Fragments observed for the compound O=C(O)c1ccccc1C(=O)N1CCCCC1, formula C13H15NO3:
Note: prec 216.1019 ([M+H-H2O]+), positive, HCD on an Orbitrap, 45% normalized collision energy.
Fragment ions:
"216.102","4" [C13H14NO2+]; "160.039","100" [C9H6NO2+]; "148.039","4" [C8H6NO2+]; "133.028","34" [C8H5O2+]; "130.029","14" [C8H4NO+]; "105.033","4" [C7H5O+]; "69.070","5" [C5H9+]; "41.038","3" [C3H5+]
